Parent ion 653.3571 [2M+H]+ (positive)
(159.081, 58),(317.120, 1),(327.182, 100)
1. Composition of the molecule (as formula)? C18H22N4O2
2. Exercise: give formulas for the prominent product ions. 327.182 C18H23N4O2+; 159.081 C11H11O+
3. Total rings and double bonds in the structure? 10
4. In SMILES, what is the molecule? O=C(c1ccc2c(c1)CCCC2)N1CCCCC1c1nc(=O)[nH][nH]1
5. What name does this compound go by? 5-[1-(5,6,7,8-tetrahydronaphthalene-2-carbonyl)piperidin-2-yl]-2,3-dihydro-1H-1,2,4-triazol-3-one
6. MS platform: Bruker timsTOF Pro 2
7. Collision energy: 40 eV
8. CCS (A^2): 257.2
